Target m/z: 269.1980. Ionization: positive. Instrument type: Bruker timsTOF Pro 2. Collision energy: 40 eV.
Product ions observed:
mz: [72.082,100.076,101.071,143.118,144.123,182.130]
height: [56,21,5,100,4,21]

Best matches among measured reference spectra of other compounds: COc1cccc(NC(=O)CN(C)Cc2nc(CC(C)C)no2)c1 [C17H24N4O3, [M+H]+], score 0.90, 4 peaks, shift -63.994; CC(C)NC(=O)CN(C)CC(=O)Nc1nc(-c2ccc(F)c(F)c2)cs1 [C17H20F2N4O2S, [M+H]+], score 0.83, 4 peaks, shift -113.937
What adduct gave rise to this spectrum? [M+H]+
Neutral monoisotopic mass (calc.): 268.1899
Elemental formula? C13H24N4O2
Key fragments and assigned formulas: 182.130 C9H16N3O+, 143.118 C7H15N2O+, 101.071 C4H9N2O+, 100.076 C5H10NO+, 72.082 C4H10N+
What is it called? 2-{[(5-tert-butyl-1,3,4-oxadiazol-2-yl)methyl](methyl)amino}-N-(propan-2-yl)acetamide
Structure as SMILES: CC(C)NC(=O)CN(C)Cc1nnc(C(C)(C)C)o1
